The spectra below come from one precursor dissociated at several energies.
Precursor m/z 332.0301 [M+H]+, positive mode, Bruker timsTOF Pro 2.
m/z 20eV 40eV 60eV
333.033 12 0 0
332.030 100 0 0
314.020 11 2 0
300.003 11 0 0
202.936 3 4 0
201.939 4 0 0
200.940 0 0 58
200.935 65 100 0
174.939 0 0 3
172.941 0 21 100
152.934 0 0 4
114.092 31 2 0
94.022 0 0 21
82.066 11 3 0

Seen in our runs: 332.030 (C13H16BrFNO3+) tops the low-energy scan, 172.941 (C6H3BrF+) tops the high-energy scan.
- Composition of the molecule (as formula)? C13H15BrFNO3
- Output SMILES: COC1CC(CO)N(C(=O)c2ccc(F)c(Br)c2)C1
